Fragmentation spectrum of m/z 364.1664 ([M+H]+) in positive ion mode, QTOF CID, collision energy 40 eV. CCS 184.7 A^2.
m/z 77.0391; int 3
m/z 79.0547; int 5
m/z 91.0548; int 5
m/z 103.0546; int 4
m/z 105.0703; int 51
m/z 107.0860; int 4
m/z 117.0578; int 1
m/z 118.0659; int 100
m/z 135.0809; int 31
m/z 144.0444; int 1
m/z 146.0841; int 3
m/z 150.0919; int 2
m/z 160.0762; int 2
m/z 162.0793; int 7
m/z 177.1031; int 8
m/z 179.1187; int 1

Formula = C21H21N3O3
Fragments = 177.1031 C10H13N2O+, 162.0793 C9H10N2O+, 135.0809 C9H11O+, 118.0659 C8H8N+, 105.0703 C8H9+
Diagnostic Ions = 91.0548 = benzyl/tropylium; 77.0391 = phenyl
Name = 1-[(2S)-2-{3-[(2-methoxy-5-methylphenyl)methyl]-1,2,4-oxadiazol-5-yl}-2,3-dihydro-1H-indol-1-yl]ethan-1-one
Smiles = COc1ccc(C)cc1Cc1noc(C2Cc3ccccc3N2C(C)=O)n1
